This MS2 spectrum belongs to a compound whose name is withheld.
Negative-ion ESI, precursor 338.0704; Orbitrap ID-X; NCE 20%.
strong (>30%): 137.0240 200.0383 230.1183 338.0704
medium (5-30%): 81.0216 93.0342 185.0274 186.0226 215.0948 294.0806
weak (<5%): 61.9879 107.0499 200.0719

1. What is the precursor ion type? [M-H]-
2. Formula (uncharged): C15H17NO6S
3. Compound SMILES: COc1ccc(S(=O)(=O)NCc2cc(C(=O)O)c(C)o2)cc1C
